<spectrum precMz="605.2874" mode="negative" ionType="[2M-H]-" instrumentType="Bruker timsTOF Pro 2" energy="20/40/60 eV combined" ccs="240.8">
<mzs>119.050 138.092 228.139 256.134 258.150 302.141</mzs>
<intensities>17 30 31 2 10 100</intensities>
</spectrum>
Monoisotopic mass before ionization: 303.1471
Elemental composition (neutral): C17H21NO4
Ring/double-bond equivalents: 8
Annotated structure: COc1ccc(CNC(=O)C2C3CCCCC32)cc1C(=O)O
